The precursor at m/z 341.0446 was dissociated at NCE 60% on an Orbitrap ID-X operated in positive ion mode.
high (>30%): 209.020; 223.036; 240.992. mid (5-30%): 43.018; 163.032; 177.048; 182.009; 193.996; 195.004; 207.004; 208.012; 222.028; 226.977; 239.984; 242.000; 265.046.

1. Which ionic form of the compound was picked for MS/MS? [M+H]+
2. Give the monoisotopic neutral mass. 340.0374
3. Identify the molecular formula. C14H16N2O2S3
4. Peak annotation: 240.992 C9H9N2S3+; 223.036 C10H11N2S2+; 209.020 C9H9N2S2+
5. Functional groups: ketone, thioether, thiophene, pyrimidine
6. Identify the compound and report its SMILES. CC(=O)CSc1nc(SCC(C)=O)c2c(C)c(C)sc2n1
